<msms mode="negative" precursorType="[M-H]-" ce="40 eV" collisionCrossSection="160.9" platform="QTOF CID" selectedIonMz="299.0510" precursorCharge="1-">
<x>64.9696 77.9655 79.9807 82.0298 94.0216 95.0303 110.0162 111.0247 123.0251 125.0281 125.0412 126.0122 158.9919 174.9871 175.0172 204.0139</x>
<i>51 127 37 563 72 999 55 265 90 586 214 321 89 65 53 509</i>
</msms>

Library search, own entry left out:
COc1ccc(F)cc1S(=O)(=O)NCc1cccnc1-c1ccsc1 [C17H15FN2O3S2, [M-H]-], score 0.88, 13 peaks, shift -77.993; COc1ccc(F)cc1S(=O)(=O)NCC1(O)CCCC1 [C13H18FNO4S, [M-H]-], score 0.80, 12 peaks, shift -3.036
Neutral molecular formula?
C12H13FN2O4S
Best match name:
5-fluoro-2-methoxy-N-[(4-methyl-1,3-oxazol-5-yl)methyl]benzene-1-sulfonamide
Proposed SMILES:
COc1ccc(F)cc1S(=O)(=O)NCc1ocnc1C
